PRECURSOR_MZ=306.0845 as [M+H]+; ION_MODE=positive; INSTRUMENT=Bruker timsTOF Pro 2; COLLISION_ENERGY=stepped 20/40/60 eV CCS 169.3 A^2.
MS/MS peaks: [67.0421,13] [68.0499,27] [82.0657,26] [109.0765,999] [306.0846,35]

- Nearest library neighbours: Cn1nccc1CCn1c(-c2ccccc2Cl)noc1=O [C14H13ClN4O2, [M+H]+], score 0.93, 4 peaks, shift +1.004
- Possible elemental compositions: C13H15N5S2 (+1.1 ppm), C15H10F3N3O (-1.2 ppm), C11H16ClN3O5 (-2.0 ppm), C10H19ClF2NO3P (+4.3 ppm), C8H17ClFN3O6 (-5.8 ppm); 56 CHNOPSFCl formulas within 10 ppm
- What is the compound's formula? C13H15N5S2
- Output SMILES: Cn1cncc1CCSc1nnc(-c2cccs2)n1C
- What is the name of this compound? 4-methyl-3-{[2-(1-methyl-1H-imidazol-5-yl)ethyl]sulfanyl}-5-(thiophen-2-yl)-4H-1,2,4-triazole
